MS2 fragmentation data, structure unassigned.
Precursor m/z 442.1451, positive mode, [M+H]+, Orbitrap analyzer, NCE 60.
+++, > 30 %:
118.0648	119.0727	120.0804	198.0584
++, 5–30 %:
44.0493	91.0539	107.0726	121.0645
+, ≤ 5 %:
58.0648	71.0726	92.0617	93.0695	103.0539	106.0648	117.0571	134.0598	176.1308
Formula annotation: C19H27N3O5S2
Candidate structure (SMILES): CN(CCOc1ccc(NS(C)(=O)=O)cc1)CCc1ccc(NS(C)(=O)=O)cc1
Name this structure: Dofetilide
